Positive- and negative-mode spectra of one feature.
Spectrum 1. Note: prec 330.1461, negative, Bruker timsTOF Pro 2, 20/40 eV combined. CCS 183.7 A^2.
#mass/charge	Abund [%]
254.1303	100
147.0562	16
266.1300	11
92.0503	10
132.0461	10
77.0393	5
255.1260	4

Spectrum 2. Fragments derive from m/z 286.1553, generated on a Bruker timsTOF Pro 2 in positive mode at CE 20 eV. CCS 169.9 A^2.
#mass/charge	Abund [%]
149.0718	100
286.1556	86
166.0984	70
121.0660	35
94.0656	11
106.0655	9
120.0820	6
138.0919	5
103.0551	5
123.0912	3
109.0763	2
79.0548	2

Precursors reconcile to 285.1479 from 330.1461 as [M+HCOO]-; 285.1480 from 286.1553 as [M+H]+.
Formula: C16H19N3O2
Fragments: from the [M+H]+ precursor, 166.0984 C8H12N3O+, 149.0718 C8H9N2O+, 121.0660 C8H9O+, 106.0655 C7H8N+, 94.0656 C6H8N+
Smiles: Cc1ccc(CNC(=O)NC(CO)c2ccccc2)cn1
